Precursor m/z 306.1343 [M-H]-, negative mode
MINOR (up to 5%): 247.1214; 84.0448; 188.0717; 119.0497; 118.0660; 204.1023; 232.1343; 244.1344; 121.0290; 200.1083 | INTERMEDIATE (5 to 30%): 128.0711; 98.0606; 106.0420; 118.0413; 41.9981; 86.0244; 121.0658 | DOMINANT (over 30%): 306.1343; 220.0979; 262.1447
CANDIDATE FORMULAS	C16H21NO5 (-1.3 ppm), C9H21N7O3S (-3.5 ppm), C9H18FN7O4 (+3.7 ppm); 11 CHNOPSFCl formulas within 5 ppm
FORMULA	C16H21NO5
FRAGMENTS	262.1447 C15H20NO3-; 220.0979 C12H14NO3-; 128.0711 C6H10NO2-
GROUPS	carboxylic acid; amide; methoxy; benzene ring
SMILES	COc1cc(C(=O)O)ccc1CCNC(=O)C1(C)CCCO1
INSTRUMENT	Orbitrap ID-X
COLLISION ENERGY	merged NCE 20/30/60
